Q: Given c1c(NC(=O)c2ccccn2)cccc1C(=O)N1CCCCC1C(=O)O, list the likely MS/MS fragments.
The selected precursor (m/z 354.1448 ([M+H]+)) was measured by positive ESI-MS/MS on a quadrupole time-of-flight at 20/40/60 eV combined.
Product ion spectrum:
peak	m/z (Th)	intensity	label
1	78.034	0.06	C5H4N+
2	115.055	0.07
3	142.066	0.11	C10H8N+
4	169.077	0.05	C11H9N2+
5	170.061	0.24	C11H8NO+
6	197.072	0.09	C12H9N2O+
7	225.066	1.00	C13H9N2O2+
8	354.146	0.05	C19H20N3O4+
